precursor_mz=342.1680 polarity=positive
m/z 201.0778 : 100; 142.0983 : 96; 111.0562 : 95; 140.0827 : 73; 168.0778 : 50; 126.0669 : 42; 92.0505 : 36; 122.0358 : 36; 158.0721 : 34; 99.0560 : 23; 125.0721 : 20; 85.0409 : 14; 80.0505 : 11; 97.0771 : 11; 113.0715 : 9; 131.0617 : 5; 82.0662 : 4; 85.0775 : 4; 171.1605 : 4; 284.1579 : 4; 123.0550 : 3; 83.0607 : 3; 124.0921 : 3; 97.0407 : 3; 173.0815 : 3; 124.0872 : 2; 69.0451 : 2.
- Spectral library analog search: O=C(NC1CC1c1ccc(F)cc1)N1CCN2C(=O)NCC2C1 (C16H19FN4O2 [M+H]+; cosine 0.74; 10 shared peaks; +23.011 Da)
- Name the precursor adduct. [M+H]+
- What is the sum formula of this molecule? C16H19N7O2
- Proposed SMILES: O=C(Nc1ccn(Cc2ccncc2)n1)N1CCN2C(=O)NCC2C1
- Instrument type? Bruker timsTOF Pro 2
- Which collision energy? 40 eV
